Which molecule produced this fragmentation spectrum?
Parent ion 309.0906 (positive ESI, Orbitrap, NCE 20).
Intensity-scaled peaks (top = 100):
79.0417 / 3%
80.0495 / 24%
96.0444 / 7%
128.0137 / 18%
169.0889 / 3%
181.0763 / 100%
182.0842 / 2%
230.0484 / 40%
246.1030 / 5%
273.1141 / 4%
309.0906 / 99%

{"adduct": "[M+H]+", "neutral_losses": "ClH (hydrogen chloride) to 273.1141", "formula": "C17H13ClN4", "smiles": "Clc1ccc(NN=C(c2ccccc2)c2ccccn2)nc1"}
